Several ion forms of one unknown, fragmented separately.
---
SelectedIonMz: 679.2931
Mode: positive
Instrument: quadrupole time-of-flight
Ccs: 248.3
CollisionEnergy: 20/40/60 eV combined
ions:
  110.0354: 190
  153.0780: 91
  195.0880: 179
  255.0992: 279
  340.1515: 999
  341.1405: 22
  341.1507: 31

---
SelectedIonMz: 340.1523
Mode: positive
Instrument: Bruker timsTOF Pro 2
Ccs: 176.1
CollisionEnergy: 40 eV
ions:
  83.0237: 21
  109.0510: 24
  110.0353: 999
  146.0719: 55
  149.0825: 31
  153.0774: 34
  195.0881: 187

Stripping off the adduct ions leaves 339.1429 from 679.2931 as [2M+H]+; 339.1450 from 340.1523 as [M+H]+.
Question: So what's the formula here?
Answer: C16H17N7O2
Question: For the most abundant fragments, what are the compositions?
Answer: from the [M+H]+ precursor, 195.0881 C8H11N4O2+; 153.0774 C6H9N4O+; 149.0825 C7H9N4+; 146.0719 C8H8N3+; 110.0353 C4H4N3O+
Question: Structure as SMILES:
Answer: C(=O)(c1ncn(C)n1)N1CCOCC1c1ncnn1-c1ccccc1
